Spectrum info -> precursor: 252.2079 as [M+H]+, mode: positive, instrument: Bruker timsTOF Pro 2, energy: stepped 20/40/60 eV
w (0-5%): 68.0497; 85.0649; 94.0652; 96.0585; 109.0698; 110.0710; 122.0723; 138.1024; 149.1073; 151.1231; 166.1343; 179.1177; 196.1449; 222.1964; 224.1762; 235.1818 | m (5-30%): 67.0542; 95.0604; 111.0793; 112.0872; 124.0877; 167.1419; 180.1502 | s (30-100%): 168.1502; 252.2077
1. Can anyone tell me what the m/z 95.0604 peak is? C5H7N2+
2. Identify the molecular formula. C14H25N3O
3. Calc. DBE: 4
4. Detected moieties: aniline nitrogen, pyrazole
5. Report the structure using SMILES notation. CCc1c(NC2CCOCC2)cnn1CC(C)C
6. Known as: 5-ethyl-1-(2-methylpropyl)-N-(oxan-4-yl)-1H-pyrazol-4-amine
